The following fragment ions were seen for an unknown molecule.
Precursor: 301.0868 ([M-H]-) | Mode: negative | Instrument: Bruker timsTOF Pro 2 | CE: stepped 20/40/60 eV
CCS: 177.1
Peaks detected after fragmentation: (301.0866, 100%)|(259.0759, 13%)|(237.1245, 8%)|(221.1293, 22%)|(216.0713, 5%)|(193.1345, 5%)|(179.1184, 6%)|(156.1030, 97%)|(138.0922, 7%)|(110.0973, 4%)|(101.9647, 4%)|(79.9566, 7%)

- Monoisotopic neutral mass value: 302.0936
- Formula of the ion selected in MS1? C12H17N2O5S-
- Write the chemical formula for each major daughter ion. 259.0759 C10H15N2O4S-; 216.0713 C9H14NO3S-; 156.1030 C8H14NO2-; 138.0922 C8H12NO-; 79.9566 O3S-
- Formula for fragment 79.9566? O3S-
- Product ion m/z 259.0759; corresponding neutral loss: C2H2O
- What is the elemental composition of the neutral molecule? C12H18N2O5S
- Total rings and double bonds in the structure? 5
- Groups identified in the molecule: carboxylic acid; sulfonamide; piperidine
- Inferred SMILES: O=C(O)CCC1CCCCN1S(=O)(=O)Cc1ccon1
